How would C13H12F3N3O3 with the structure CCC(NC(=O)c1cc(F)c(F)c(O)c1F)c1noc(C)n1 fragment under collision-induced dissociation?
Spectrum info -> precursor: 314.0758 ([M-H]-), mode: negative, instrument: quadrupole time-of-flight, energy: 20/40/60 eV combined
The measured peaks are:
78.999:7 83.025:27[C3H3N2O-] 99.005:9[C5HF2-] 106.994:5 127.000:32[C6HF2O-] 145.998:6[C6HF3O-] 147.006:73[C6H2F3O-] 195.014:2[C9H3F2NO2-] 230.043:100[C10H7F3NO2-] 314.076:31[C13H11F3N3O3-]
CCS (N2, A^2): 173.3
